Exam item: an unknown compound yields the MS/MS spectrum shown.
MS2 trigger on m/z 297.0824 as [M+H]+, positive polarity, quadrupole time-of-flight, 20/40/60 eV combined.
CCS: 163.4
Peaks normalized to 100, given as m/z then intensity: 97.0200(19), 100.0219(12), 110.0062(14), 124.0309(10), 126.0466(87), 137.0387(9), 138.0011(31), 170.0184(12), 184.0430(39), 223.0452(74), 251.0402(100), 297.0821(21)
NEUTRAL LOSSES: C2H6O (ethanol) to 251.0402
FORMULA: C12H13FN4O2S
RDBE: 8
SMILES: CCOC(=O)c1nc(CNc2cc(F)ncn2)sc1C
